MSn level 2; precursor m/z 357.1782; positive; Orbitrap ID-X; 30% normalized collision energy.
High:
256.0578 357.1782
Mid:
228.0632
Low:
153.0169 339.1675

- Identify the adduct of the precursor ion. [M+Na]+
- Uncharged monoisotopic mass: 334.1893
- Formula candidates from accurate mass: C18H26N2O4 (-0.8 ppm), C18H32ClFS (-2.2 ppm), C12H27N6O3P (+2.3 ppm), C18H29ClF2O (+4.4 ppm), C19H22N6 (-4.8 ppm); 15 CHNOPSFCl formulas within 5 ppm
- Predicted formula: C18H26N2O4
- Fragment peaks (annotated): 339.1675 C18H24N2NaO3+, 256.0578 C12H11NNaO4+, 228.0632 C11H11NNaO3+
- Can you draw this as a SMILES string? c1ccc(C(=O)NC(CCC(=O)O)C(=O)N(CCC)CCC)cc1
- What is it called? proglumide
